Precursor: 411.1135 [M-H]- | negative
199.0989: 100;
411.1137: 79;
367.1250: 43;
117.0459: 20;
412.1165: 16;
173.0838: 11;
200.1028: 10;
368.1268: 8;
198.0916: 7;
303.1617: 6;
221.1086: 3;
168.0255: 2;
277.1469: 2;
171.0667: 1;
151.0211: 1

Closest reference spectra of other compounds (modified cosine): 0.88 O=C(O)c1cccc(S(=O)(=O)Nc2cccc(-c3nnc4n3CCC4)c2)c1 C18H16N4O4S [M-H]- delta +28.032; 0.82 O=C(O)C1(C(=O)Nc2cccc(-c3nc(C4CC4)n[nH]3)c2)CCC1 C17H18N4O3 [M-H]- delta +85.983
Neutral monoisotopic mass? 412.1205
Candidate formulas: C18H14F2N8O2 (0.0 ppm), C20H26ClO5P (+0.3 ppm), C20H20N4O4S (+0.6 ppm), C14H20ClF3N6O3 (-7.2 ppm), C17H30ClO5PS (-7.8 ppm); 206 CHNOPSFCl formulas within 10 ppm
Assigned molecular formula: C20H20N4O4S
Known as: 3,4-dimethyl-5-[(3-{5H,6H,7H-pyrrolo[2,1-c][1,2,4]triazol-3-yl}phenyl)sulfamoyl]benzoic acid
2D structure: c1(C)cc(C(=O)O)cc(S(=O)(=O)Nc2cccc(-c3nnc4n3CCC4)c2)c1C
MS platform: Bruker timsTOF Pro 2
Energy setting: 20/40/60 eV combined
Collision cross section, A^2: 193.9
